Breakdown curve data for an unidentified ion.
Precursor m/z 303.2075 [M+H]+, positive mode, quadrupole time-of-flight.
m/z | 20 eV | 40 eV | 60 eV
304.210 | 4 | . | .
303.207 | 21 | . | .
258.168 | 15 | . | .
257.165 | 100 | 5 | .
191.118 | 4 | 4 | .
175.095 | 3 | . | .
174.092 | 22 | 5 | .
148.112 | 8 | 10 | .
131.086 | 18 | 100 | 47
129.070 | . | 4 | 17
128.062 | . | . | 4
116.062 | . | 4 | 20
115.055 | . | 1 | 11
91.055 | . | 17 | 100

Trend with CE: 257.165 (C16H21N2O+) dominant early, 91.055 (C7H7+) dominant late.
{"fragments": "257.165 C16H21N2O+; 174.092 C11H12NO+; 148.112 C10H14N+; 131.086 C10H11+; 129.070 C10H9+; 116.062 C9H8+; 115.055 C9H7+; 91.055 C7H7+", "formula": "C18H26N2O2", "smiles": "CC1Cc2ccccc2CN1C(=O)NC1CCCC1OCC", "name": "rac-N-[(1R,2R)-2-ethoxycyclopentyl]-3-methyl-1,2,3,4-tetrahydroisoquinoline-2-carboxamide"}
